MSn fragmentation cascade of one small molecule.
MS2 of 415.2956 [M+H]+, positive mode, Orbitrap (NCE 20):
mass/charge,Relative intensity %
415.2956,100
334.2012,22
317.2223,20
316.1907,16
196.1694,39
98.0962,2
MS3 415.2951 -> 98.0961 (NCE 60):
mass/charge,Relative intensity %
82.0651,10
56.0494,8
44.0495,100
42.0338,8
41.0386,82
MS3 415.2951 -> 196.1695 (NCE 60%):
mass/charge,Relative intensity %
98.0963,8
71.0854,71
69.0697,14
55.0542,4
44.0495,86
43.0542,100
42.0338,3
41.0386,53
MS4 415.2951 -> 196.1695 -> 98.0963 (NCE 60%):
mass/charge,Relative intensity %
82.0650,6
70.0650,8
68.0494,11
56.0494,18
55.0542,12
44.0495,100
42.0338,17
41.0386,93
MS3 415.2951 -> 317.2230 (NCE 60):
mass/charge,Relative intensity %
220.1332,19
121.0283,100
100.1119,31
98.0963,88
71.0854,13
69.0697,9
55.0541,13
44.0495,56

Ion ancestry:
C25H39N2O3+ -(C19H27NO3)-> C6H12N+
C25H39N2O3+ -(C13H17NO2)-> C12H22NO+ -(C6H10O)-> C6H12N+
C25H39N2O3+ -(C6H10O)-> C19H29N2O2+
Formula: C25H38N2O3
Smiles: CCC(CC)C(=O)N1CCCC(COc2ccc(C(=O)N3CCC(C)CC3)cc2)C1
Name: 2-ETHYL-1-(3-{[4-(4-METHYLPIPERIDINE-1-CARBONYL)PHENOXY]METHYL}PIPERIDIN-1-YL)BUTAN-1-ONE
